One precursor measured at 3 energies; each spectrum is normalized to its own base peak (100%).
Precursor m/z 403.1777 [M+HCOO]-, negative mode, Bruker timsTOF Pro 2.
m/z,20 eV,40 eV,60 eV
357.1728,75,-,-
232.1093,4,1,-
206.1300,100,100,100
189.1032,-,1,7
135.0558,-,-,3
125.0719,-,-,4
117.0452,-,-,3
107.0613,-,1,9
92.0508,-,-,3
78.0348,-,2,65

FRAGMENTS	357.1728 C19H22FN4O2-; 206.1300 C11H16N3O-; 78.0348 C5H4N-
FORMULA	C19H23FN4O2
NAME	2-({[(4-fluorophenyl)methyl]carbamoyl}amino)-N-[(pyridin-3-yl)methyl]pentanamide
SMILES	CCCC(NC(=O)NCc1ccc(F)cc1)C(=O)NCc1cccnc1
